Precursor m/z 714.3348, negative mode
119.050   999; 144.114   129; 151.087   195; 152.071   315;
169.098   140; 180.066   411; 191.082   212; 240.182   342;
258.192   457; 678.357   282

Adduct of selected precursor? [M+Cl]-
What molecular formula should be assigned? C30H49N9O9
Fragmentation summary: 678.357 C30H48N9O9-; 258.192 C11H24N5O2-; 144.114 C6H14N3O-; 119.050 C8H7O-
SMILES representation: CC(C)C(NC(=O)C(CC(=O)O)NC(=O)C(CCCCN)NC(=O)C(N)CCCN=C(N)N)C(=O)NC(Cc1ccc(O)cc1)C(=O)O
Give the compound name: Thymopentin
Which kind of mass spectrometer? Orbitrap ID-X
CE: merged NCE 15/20/60
